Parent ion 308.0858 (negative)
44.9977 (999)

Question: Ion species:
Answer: [M+HCOO]-
Question: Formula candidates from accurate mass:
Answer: C15H15ClFN (-0.4 ppm), C8H17N5OS2 (+0.6 ppm), C10H12F3N3O2 (-2.1 ppm), C12H16ClF2NO (-4.8 ppm); 8 CHNOPSFCl formulas within 5 ppm
Question: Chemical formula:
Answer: C10H12F3N3O2
Question: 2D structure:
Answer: O=C(Cn1ccc(C(F)(F)F)n1)N1CC(CO)C1
Question: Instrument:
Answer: Orbitrap ID-X, MSn scans merged into one pseudo-MS2
Question: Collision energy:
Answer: stepped or merged NCE 15/20/40/60
